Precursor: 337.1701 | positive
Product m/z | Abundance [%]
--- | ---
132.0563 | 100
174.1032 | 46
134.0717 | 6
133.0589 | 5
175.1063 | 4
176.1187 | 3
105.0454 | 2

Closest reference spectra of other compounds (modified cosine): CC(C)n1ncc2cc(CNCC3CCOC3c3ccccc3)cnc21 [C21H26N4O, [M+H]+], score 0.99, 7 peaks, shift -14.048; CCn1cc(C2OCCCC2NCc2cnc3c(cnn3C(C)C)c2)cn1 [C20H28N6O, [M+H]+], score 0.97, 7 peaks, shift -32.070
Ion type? [M+H]+
Neutral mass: 336.1620
Anyone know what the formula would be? C16H24N4O2S
Formula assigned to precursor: C16H25N4O2S+
functional_groups: sulfone; tertiary amine; pyridine; pyrazole
Elucidated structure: CC(C)n1ncc2cc(CN3CCC(C)S(=O)(=O)CC3)cnc21
MS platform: Bruker timsTOF Pro 2
Collision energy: 40 eV
CCS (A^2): 183.5
